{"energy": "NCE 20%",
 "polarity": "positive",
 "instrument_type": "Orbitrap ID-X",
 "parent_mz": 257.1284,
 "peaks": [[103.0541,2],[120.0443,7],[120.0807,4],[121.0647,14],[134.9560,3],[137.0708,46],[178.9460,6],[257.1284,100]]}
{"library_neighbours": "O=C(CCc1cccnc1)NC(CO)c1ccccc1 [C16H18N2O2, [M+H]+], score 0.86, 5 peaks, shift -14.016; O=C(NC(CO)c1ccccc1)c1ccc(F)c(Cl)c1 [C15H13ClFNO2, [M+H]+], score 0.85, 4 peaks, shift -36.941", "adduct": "[M+H]+", "formula": "C15H16N2O2", "precursor_ion": "C15H17N2O2+", "smiles": "c1cncc(CC(=O)NC(CO)c2ccccc2)c1"}
